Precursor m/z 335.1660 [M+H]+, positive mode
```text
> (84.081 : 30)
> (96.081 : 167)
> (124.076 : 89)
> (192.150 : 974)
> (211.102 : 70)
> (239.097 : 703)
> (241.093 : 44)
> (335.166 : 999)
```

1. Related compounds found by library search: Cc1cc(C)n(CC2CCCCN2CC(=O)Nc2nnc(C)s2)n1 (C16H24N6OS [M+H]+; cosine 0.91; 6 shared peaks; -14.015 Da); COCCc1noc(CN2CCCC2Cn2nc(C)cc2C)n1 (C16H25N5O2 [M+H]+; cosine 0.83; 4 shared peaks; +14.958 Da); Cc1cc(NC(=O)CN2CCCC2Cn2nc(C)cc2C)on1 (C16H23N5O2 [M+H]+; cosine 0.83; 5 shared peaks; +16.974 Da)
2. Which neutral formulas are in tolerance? C12H20F6N4 (-1.5 ppm), C15H22N6OS (+3.4 ppm), C13H24FN4O3P (+5.1 ppm); 41 CHNOPSFCl formulas within 10 ppm
3. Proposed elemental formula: C15H22N6OS
4. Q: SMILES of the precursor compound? Cc1cc(C)n(CC2CCCN2CC(=O)Nc2nnc(C)s2)n1
5. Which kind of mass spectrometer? Bruker timsTOF Pro 2
6. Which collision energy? 20 eV
7. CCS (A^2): 179.4
